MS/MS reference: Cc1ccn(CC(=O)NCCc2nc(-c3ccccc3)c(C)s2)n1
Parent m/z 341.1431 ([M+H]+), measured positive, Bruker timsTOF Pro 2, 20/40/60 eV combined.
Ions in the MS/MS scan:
# TALL, over 30%
202.0691 [C12H12NS+]
# MEDIUM, 5 to 30%
95.0610 [C5H7N2+] / 115.0547 / 134.0189 / 149.0423 / 341.1441 [C18H21N4OS+]
# SHORT, up to 5%
105.0704 / 116.0623 / 140.0823 [C6H10N3O+] / 147.0266 / 148.0343 / 190.0691 [C11H12NS+] / 219.0955 [C12H15N2S+]
